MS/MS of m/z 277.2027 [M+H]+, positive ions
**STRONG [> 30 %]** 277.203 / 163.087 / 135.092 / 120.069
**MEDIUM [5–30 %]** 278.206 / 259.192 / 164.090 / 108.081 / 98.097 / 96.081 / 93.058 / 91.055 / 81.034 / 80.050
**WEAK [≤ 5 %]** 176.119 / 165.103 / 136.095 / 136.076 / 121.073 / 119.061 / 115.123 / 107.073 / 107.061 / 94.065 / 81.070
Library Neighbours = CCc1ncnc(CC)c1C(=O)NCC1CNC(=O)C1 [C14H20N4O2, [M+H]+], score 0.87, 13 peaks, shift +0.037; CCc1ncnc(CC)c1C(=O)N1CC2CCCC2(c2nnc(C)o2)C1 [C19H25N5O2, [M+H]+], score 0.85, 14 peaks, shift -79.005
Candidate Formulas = C15H24N4O (+1.5 ppm), C15H32S2 (+3.2 ppm), C13H29N2O2P (-4.5 ppm), C14H28O5 (+6.3 ppm), C8H21FN10 (+7.1 ppm); 7 CHNOPSFCl formulas within 10 ppm
Formula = C15H24N4O
Smiles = CCc1ncnc(CC)c1C(=O)NCC1CCN(C)C1
Instrument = Bruker timsTOF Pro 2
Collision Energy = 20/40/60 eV combined
Ccs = 168.8
